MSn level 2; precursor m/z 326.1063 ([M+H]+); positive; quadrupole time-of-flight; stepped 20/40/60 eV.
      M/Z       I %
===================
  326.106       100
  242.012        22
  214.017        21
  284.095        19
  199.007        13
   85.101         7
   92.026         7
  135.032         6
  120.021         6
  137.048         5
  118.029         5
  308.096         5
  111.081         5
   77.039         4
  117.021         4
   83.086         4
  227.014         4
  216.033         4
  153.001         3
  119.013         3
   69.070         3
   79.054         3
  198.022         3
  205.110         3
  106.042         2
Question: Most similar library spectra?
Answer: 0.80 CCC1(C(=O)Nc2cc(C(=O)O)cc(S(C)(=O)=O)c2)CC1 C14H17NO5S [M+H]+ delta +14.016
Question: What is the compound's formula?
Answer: C15H19NO5S
Question: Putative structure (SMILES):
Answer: CC(CC(=O)Nc1cc(C(=O)O)cc(S(C)(=O)=O)c1)C1CC1
